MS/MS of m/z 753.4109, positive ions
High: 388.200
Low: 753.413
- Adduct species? [2M+Na]+
- what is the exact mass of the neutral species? 365.2103
- Identify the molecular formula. C22H27N3O2
- Fragment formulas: 388.200 C22H27N3NaO2+
- MS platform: Bruker timsTOF Pro 2
- CE: 20/40/60 eV combined
- Collision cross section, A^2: 270.0
